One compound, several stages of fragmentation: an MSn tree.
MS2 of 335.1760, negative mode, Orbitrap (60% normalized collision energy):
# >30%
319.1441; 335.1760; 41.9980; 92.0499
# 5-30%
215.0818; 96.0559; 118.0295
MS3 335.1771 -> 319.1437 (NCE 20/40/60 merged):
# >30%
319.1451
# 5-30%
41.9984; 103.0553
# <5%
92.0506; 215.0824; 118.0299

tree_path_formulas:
C21H23N2O2- -(CH4)-> C20H19N2O2-
adduct: [M-H]-
formula: C21H24N2O2
name: 4-isopropyl-N-[4-(1-pyrrolidinylcarbonyl)phenyl]benzamide
smiles: CC(C)c1ccc(C(=O)Nc2ccc(C(=O)N3CCCC3)cc2)cc1
